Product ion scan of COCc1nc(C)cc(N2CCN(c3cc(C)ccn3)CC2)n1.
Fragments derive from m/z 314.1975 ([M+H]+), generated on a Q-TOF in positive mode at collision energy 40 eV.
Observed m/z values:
TALL, over 30%: 161.108,180.114
MEDIUM, 5 to 30%: 92.050,107.061,135.092,148.088,149.095
Ion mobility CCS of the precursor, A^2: 182.6
